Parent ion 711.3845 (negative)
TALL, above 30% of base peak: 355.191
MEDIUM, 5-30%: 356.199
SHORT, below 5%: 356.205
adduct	[2M-H]-
neutral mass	356.1961
formula	C18H24N6O2
instrument	Bruker timsTOF Pro 2
collision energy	40 eV
ccs	268.2
